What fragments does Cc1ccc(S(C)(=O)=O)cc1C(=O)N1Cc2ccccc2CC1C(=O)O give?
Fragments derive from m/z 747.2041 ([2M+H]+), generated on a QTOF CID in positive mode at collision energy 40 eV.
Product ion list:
above 30% of base peak: 197.027 [C9H9O3S+] / 328.101 [C18H18NO3S+] / 374.106 [C19H20NO5S+]. 5-30%: 132.081 [C9H10N+] / 356.095 [C19H18NO4S+].
